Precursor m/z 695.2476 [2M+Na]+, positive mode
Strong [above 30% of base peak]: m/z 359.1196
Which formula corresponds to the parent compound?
C17H18F2N2O3
Instrument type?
Bruker timsTOF Pro 2
CE:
40 eV
Collision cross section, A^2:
238.0
